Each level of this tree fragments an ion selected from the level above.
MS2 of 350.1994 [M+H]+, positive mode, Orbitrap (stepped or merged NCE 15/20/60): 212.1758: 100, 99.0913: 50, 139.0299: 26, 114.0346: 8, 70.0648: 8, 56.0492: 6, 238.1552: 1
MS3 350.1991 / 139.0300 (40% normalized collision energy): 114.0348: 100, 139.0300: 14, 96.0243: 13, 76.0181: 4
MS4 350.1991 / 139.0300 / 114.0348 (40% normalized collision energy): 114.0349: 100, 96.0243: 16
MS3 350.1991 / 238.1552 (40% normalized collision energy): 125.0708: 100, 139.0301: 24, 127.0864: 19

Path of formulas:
C17H25FN5O2+, minus C11H21N3O gives C6H4FN2O+
C17H25FN5O2+, minus C5H5FN2 gives C12H20N3O2+
What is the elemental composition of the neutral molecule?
C17H24FN5O2
Output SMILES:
C1CCCCN1C(=O)CN1CCN(C(=O)Nc2ccc(F)cn2)CC1
